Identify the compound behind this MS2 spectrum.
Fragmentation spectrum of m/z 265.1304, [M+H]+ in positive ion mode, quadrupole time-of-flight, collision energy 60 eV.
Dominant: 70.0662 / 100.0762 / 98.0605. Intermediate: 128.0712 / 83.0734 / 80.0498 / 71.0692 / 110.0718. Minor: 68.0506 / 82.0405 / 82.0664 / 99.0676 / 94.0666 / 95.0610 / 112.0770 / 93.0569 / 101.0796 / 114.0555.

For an [M+H]+ ion, the uncharged species has mass 265.1304 - 1.0073 = 264.1231 Da.
10 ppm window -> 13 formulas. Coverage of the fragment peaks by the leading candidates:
C9H17FN4O4 -1.0 ppm, 97%
C10H21N2O4P -2.9 ppm, 97%
C12H16N4O3 +3.3 ppm, 97%
C7H17ClN8O +6.6 ppm, 97%
C9H20N4O3S -9.4 ppm, 97%
Parsimony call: C12H16N4O3 (+3.3 ppm, RDBE 7) beats C9H17FN4O4, which covers the fragments equally but needs more heteroatom kinds.
Explaining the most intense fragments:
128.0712 C6H10NO2+, loss of C6H7N3O
110.0718 C5H8N3+, loss of C7H9NO3
100.0762 C5H10NO+, loss of C7H7N3O2
98.0605 C5H8NO+, loss of C7H9N3O2
83.0734 C5H9N+, loss of C7H8N3O3
80.0498 C5H6N+, loss of C7H11N3O3
70.0662 C4H8N+, loss of C8H9N3O3; pyrrolinium (proline/pyrrolidine immonium)
Bond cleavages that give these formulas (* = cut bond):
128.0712 *C(=O)C1CCCN1C(*)=O
110.0718 *n1cc(C2CC2)nn1
70.0662 *C1CCCN1*
Structure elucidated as O=C(O)C1CCCN1C(=O)Cn1cc(C2CC2)nn1; its formula is C12H16N4O3.
